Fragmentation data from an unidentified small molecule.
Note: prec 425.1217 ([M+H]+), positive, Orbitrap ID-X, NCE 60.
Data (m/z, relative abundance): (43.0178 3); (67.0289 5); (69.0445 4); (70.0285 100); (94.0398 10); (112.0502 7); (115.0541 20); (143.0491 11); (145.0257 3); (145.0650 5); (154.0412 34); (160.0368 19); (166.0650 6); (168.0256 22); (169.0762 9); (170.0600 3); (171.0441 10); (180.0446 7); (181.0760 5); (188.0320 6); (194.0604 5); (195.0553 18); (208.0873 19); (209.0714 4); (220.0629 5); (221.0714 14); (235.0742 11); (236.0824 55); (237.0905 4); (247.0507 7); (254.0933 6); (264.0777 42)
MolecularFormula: C22H15F3N4O2
Which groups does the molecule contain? amide; benzene ring; pyrimidine; trifluoromethyl
Output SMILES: Nc1nccc(Oc2ccc3c(C(=O)Nc4cccc(C(F)(F)F)c4)cccc3c2)n1
